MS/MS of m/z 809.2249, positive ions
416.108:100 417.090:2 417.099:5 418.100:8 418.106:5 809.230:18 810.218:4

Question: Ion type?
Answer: [2M+Na]+
Question: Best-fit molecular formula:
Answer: C18H23N3O3S2
Question: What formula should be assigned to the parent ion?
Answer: C36H46N6NaO6S4+
Question: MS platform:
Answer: Bruker timsTOF Pro 2
Question: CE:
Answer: 20 eV
Question: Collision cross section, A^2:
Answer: 251.6
